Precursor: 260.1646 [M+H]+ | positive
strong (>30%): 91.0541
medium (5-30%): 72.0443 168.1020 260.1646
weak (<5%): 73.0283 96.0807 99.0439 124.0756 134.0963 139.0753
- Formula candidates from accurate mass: C16H21NO2 (+0.4 ppm), C6H19F2N7O2 (+1.9 ppm), C11H22ClN5 (+3.7 ppm); 5 CHNOPSFCl formulas within 5 ppm
- Which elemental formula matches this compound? C16H21NO2
- Identify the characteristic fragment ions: 91.0541 = benzyl/tropylium
- Any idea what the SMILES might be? c1ccc(CN2CC3CCC(C2)C32OCCO2)cc1
- Which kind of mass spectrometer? Orbitrap ID-X
- Energy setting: NCE 45%
